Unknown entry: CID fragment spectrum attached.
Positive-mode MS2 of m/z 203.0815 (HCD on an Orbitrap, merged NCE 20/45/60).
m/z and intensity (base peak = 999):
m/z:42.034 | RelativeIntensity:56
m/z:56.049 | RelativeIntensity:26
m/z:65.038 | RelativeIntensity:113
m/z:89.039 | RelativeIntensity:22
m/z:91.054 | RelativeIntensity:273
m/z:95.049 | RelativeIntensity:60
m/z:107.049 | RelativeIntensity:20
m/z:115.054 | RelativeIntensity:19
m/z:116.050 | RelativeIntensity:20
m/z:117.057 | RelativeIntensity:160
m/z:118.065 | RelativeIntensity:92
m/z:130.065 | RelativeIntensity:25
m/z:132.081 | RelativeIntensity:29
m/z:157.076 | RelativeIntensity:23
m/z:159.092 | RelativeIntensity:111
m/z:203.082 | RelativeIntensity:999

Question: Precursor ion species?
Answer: [M+H]+
Question: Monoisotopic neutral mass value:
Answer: 202.0742
Question: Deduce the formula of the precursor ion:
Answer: C11H11N2O2+
Question: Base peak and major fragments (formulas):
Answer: 159.092 C10H11N2+, 95.049 C6H7O+
Question: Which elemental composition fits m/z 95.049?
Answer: C6H7O+
Question: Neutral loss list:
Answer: CO2 (carbon dioxide) to 159.092
Question: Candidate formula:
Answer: C11H10N2O2
Question: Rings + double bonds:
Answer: 8
Question: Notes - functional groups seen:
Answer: carboxylic acid; benzene ring; pyrazole
Question: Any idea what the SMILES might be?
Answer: Cc1ccn(-c2ccc(C(=O)O)cc2)n1
